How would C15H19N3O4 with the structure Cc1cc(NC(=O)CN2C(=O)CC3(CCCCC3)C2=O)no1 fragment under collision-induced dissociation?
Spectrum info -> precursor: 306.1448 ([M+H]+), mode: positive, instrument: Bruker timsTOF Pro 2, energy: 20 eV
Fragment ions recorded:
180.103  1.00 C10H14NO2+ | 306.146  0.24 C15H20N3O4+ | 208.098  0.20 C11H14NO3+ | 152.108  0.12 C9H14NO+ | 99.056  0.07 C4H7N2O+ | 109.102  0.02 C8H13+
